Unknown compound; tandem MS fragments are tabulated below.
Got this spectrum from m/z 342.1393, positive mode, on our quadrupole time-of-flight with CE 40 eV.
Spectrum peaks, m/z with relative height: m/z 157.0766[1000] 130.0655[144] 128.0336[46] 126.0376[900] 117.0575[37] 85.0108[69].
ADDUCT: [M+H]+
FORMULA: C17H19N5OS
NAME: 3-[1-(2-methyl-1,3-thiazol-4-yl)ethyl]-1-{[2-(1H-pyrazol-1-yl)phenyl]methyl}urea
SMILES: Cc1nc(C(C)NC(=O)NCc2ccccc2-n2cccn2)cs1
